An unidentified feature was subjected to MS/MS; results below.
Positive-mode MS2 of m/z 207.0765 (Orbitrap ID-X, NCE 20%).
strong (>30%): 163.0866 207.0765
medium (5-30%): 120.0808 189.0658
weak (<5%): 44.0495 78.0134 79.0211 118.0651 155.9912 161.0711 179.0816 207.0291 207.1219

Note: [M+H]+ assumed; M = 207.0765 - 1.0073 = 206.0692 Da.
3 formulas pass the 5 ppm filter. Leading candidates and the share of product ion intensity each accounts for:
C10H10N2O3 +0.4 ppm, 98%
C8H12F2N2S +1.4 ppm, 12%
C5H11ClN6O +4.5 ppm, 5%
Since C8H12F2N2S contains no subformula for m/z 163.0866, and C10H10N2O3 yields C9H11N2O+, the latter is preferred.
Fragment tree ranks C10H10N2O3 first (+0.4 ppm, RDBE 7).
Given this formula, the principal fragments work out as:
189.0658 C10H9N2O2+, loss of water (H2O)
163.0866 C9H11N2O+, loss of carbon dioxide (CO2)
120.0808 C8H10N+, loss of C2HNO3
118.0651 C8H8N+, loss of C2H3NO3
44.0495 C2H6N+, loss of C8H5NO3
Fragment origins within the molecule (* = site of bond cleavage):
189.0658 *C(=O)c1ccc(N2CCNC2=O)cc1
163.0866 *c1ccc(N2CCNC2=O)cc1
These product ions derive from c1cc(N2CCNC2=O)ccc1C(=O)O, molecular formula C10H10N2O3.
Some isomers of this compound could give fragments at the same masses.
